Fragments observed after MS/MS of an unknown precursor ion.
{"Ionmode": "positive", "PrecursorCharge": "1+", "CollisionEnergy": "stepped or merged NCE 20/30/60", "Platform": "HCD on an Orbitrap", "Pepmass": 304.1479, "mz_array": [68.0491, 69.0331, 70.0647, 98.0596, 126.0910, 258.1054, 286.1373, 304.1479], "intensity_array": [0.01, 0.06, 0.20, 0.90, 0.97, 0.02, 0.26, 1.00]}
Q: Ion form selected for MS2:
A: [M+H]+
Q: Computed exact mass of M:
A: 303.1405
Q: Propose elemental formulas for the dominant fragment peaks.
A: 286.1373 C16H20N3S+, 126.0910 C7H12NO+, 98.0596 C5H8NO+, 70.0647 C4H8N+, 69.0331 C4H5O+
Q: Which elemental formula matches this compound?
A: C16H21N3OS
Q: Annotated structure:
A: CCc1cccc2sc(NCCCN3CCCC3=O)nc12
Q: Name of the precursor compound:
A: 1-{3-[(4-ethyl-1,3-benzothiazol-2-yl)amino]propyl}pyrrolidin-2-one
